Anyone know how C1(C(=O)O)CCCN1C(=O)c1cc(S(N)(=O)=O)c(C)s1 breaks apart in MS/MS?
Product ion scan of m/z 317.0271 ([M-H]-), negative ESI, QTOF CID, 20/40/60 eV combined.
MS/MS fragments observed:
| m/z | intensité | attribution |
| ---: | ---: | ---: |
| 77.966 | 5 | NO2S- |
| 79.982 | 41 | H2NO2S- |
| 154.032 | 3 | C7H8NOS- |
| 194.065 | 5 | C10H12NOS- |
| 273.038 | 100 | C10H13N2O3S2- |
| 299.018 | 16 | C11H11N2O4S2- |
| 317.028 | 96 | C11H13N2O5S2- |
Collision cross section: 163.5
